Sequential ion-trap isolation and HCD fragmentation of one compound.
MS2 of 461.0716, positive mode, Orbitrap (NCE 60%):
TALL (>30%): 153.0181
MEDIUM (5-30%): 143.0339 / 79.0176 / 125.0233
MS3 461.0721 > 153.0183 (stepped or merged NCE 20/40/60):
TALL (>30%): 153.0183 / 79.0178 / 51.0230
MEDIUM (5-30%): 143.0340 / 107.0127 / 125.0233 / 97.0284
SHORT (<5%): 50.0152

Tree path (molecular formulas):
C21H17O12+ -(C14H12O8)-> C7H5O4+
adduct: [M+H-H2O]+
formula: C21H18O13
np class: Shikimates and Phenylpropanoids; Phenolic acids (C6-C1); Gallotannins
smiles: c1c(C(=O)OC2CC(C(=O)O)=CC(OC(=O)c3cc(O)c(O)c(O)c3)C2O)cc(O)c(O)c1O
name: 3,5-Di-O-galloylshikimic acid
